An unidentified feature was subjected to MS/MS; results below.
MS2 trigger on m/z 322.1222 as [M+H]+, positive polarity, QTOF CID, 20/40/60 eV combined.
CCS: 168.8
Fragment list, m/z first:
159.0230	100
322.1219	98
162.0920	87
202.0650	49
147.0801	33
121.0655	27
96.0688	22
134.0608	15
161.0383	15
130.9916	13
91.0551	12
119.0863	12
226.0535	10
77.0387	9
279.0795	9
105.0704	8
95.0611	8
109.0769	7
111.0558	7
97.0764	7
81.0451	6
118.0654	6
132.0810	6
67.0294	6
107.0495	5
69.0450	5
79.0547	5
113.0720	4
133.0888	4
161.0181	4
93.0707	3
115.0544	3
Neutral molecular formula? C15H19N3O3S
Output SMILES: c1c(S(=O)(=O)N2CCOc3ccc(C)cc3C2)cnn1CC
